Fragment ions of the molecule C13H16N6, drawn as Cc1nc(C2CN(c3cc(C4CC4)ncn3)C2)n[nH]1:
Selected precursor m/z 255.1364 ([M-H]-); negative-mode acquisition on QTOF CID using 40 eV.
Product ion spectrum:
96.057:86 C4H6N3- | 108.057:999 C5H6N3- | 133.076:56 C8H9N2- | 134.072:91 C7H8N3- |
160.088:65 C9H10N3-
